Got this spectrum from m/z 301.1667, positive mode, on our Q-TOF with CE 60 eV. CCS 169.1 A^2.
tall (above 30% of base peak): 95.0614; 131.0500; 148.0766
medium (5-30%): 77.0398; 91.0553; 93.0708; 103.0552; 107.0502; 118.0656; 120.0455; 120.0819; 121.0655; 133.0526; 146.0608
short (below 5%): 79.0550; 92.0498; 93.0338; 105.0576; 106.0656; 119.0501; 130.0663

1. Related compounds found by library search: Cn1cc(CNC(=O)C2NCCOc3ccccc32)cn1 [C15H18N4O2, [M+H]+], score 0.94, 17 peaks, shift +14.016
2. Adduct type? [M+H]+
3. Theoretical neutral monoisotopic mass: 300.1586
4. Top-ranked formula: C16H20N4O2
5. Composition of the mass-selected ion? C16H21N4O2+
6. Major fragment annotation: 148.0766 C9H10NO+, 131.0500 C9H7O+, 121.0655 C8H9O+, 120.0455 C7H6NO+, 103.0552 C8H7+, 95.0614 C5H7N2+, 91.0553 C7H7+, 77.0398 C6H5+
7. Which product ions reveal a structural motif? 91.0553 = benzyl/tropylium, 77.0398 = phenyl
8. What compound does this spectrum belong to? N-methyl-N-[(1-methyl-1H-pyrazol-3-yl)methyl]-2,3,4,5-tetrahydro-1,4-benzoxazepine-5-carboxamide
9. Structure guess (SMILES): CN(Cc1ccn(C)n1)C(=O)C1NCCOc2ccccc21
